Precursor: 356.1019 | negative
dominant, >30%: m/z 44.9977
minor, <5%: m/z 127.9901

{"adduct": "[M+HCOO]-", "neutral_mass": "311.1037", "candidate_formulas": "C14H18ClN3O3 (+0.1 ppm), C13H18N3O4P (+0.7 ppm), C9H19Cl2N7O (+2.8 ppm), C10H16F3N5OS (+3.0 ppm); 19 CHNOPSFCl formulas within 5 ppm", "formula": "C14H18ClN3O3", "smiles": "N1(C(=O)CNC(C)=O)CCC(Oc2ccncc2Cl)CC1", "instrument": "Orbitrap ID-X", "collision_energy": "NCE 15/20/60 merged"}
